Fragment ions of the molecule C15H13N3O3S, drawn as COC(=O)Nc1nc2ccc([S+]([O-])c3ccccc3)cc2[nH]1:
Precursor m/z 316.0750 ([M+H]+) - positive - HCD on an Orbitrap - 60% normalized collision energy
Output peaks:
131.048,4%[C7H5N3+] 159.043,100% 175.038,5% 191.033,21% 191.069,7% 207.010,12% 266.039,5%[C14H8N3OS+] 267.047,3%[C14H9N3OS+]
